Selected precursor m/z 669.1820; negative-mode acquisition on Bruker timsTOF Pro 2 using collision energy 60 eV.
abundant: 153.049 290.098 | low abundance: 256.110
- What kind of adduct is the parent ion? [2M-H]-
- Formula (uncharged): C15H17N3O4S
- Please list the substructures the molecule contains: carboxylic acid; amide; pyrrolidine; thiazole
- Give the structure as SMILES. Cc1noc(C)c1CC(=O)N1CCCC1c1nc(C(=O)O)cs1
- Any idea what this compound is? 2-{1-[2-(3,5-dimethyl-1,2-oxazol-4-yl)acetyl]pyrrolidin-2-yl}-1,3-thiazole-4-carboxylic acid
